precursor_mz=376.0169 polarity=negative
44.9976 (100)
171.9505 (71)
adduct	[M+HCOO]-
neutral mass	331.0181
formula	C12H10BrN7
smiles	c1cnccc1-n1cc(CNc2ncc(Br)cn2)nn1
instrument	Orbitrap ID-X
collision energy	NCE 20%
